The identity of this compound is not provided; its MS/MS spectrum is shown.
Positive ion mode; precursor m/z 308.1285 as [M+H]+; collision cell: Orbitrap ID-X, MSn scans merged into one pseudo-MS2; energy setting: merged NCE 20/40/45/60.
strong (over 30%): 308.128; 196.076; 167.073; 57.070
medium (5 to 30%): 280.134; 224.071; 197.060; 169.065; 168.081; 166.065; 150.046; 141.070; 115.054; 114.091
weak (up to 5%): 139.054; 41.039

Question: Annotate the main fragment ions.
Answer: 224.071 C14H10NO2+, 196.076 C13H10NO+, 168.081 C12H10N+, 167.073 C12H9N+, 57.070 C4H9+
Question: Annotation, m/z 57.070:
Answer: C4H9+
Question: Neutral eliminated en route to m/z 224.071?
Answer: C5H8O
Question: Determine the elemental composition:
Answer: C19H17NO3
Question: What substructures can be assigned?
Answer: amide, ketone, benzene ring
Question: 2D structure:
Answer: O=C1C(=O)c2ccccc2-c2ccc(NC(=O)C(C)(C)C)cc21
Question: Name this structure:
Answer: Propanamide, N-(9,10-dihydro-9,10-dioxo-2-phenanthrenyl)-2,2-dimethyl-
